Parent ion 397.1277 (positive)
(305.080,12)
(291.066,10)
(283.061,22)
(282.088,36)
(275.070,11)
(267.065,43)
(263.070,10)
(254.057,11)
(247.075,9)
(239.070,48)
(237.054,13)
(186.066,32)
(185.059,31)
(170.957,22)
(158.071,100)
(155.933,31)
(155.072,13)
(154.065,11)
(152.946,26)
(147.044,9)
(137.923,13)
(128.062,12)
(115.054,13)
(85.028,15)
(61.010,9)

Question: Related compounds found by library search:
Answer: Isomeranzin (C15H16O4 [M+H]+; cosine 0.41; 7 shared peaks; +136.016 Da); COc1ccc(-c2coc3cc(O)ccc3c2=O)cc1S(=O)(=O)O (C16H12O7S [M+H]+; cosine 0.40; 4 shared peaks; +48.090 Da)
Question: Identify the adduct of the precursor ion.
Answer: [M+H-H2O]+
Question: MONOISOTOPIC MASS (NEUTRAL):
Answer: 414.1315
Question: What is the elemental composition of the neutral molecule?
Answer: C22H22O8
Question: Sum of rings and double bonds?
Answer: 12
Question: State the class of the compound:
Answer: Lignan lactones / Podophyllotoxins
Question: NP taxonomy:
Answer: Shikimates and Phenylpropanoids > Lignans
Question: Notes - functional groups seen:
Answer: lactone; alcohol; methoxy; benzene ring
Question: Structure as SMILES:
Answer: O(C)c1c(OC)cc(C2c3cc4c(cc3C(O)C3COC(=O)C23)OCO4)cc1OC
Question: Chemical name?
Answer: podophyllotoxin
Question: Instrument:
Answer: Orbitrap ID-X
Question: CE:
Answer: NCE 60
